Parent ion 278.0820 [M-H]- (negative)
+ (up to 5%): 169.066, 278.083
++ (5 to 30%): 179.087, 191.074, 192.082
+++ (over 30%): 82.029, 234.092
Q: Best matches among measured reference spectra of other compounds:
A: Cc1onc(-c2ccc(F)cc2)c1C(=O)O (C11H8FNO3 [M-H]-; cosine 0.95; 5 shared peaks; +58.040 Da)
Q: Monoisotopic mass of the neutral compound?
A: 279.0895
Q: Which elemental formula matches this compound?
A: C17H13NO3
Q: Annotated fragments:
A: 234.092 C16H12NO-; 192.082 C14H10N-; 191.074 C14H9N-; 82.029 C4H4NO-
Q: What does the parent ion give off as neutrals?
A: CO2 (carbon dioxide) to 234.092
Q: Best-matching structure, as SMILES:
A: c1(C)onc(-c2ccc(-c3ccccc3)cc2)c1C(=O)O
Q: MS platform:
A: Bruker timsTOF Pro 2
Q: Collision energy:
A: 20 eV
Q: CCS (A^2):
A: 256.6
